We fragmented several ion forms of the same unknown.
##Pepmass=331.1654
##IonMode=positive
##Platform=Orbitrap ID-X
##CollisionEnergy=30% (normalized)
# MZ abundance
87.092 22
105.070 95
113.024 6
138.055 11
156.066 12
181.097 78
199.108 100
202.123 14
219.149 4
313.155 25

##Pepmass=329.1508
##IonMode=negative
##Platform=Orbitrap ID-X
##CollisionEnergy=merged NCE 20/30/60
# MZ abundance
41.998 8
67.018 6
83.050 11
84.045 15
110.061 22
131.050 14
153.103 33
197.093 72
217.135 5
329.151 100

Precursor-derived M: 330.1581 from 331.1654 as [M+H]+; 330.1581 from 329.1508 as [M-H]-.
- Identify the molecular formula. C18H22N2O4
- Determine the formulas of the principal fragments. from the [M+H]+ precursor, 313.155 C18H21N2O3+, 199.108 C9H15N2O3+, 181.097 C9H13N2O2+, 105.070 C8H9+, 87.092 C4H11N2+
- Annotated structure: Cc1ccc(CC(=O)N2CCN(C(=O)C3CC3C(=O)O)CC2)cc1
